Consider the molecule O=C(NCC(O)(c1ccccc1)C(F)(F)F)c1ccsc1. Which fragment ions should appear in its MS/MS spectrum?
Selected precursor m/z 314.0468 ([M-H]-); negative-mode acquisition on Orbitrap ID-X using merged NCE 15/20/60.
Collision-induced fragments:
Intense: 244.0436 [C13H10NO2S-]. Moderate: 41.9980 [CNO-],68.9952 [CF3-],82.9955,139.0091 [C6H5NOS-],160.0397 [C9H6NO2-]. Faint: 110.0064,314.0471.
